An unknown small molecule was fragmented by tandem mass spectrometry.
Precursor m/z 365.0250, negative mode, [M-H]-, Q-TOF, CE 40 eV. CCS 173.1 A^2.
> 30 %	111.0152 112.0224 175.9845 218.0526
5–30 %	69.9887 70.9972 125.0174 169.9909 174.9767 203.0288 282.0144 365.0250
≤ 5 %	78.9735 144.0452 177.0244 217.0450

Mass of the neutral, [M-H]- basis: 365.0250 + 1.0073 = 366.0323 Da
Accurate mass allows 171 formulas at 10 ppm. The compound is C13H13F3N2O3S2 (+0.8 ppm, 7 rings plus double bonds).
Assign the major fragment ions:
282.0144 C11H10N2O3S2-, loss of C2H2F3
175.9845 C5H6NO2S2-, loss of C8H6F3NO
112.0224 C5H6NS-, loss of C8H6F3NO3S
111.0152 C5H5NS-, loss of C8H7F3NO3S
78.9735 HNO2S-, loss of C13H11F3NOS
Substructures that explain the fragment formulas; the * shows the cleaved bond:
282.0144 *Oc1ccccc1NS(=O)(=O)c1sc(C)nc1C
175.9845 *S(=O)(=O)c1sc(C)nc1C
112.0224 *c1sc(C)nc1C
111.0152 *c1sc(C)nc1C
Compound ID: 2,4-dimethyl-N-[2-(2,2,2-trifluoroethoxy)phenyl]-1,3-thiazole-5-sulfonamide; molecular formula C13H13F3N2O3S2; SMILES Cc1nc(C)c(S(=O)(=O)Nc2ccccc2OCC(F)(F)F)s1
